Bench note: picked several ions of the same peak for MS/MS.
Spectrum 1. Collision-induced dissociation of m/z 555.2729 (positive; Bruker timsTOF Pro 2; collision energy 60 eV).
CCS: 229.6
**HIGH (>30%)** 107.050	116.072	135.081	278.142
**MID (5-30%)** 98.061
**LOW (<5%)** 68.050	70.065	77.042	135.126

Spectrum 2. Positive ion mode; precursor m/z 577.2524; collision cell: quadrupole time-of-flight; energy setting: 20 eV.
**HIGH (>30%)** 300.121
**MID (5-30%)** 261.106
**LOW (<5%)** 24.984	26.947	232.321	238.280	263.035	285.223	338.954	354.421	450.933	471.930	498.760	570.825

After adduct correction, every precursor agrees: 277.1328 from 555.2729 as [2M+H]+; 277.1316 from 577.2524 as [2M+Na]+.
{"formula": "C15H19NO4", "fragments": "from the [2M+H]+ precursor, 278.142 C15H20NO4+, 135.081 C9H11O+, 116.072 C5H10NO2+, 107.050 C7H7O+, 98.061 C5H8NO+", "smiles": "CCOc1ccc(CC(=O)N2CCC(C(=O)O)C2)cc1"}
